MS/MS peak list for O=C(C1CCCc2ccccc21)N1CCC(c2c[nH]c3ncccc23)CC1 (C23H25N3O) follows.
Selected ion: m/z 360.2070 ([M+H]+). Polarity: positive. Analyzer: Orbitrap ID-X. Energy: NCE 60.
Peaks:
strong (30-100%) at m/z 131.085 [C10H11+].
medium (5-30%) at m/z 121.076,159.092 [C10H11N2+],119.060 [C7H7N2+],91.054 [C7H7+],120.068,84.081 [C5H10N+],145.076 [C9H9N2+],147.092 [C9H11N2+],82.065 [C5H8N+],56.049 [C3H6N+],202.134 [C12H16N3+].
weak (0-5%) at m/z 129.070 [C10H9+],185.108 [C12H13N2+],157.076 [C10H9N2+].
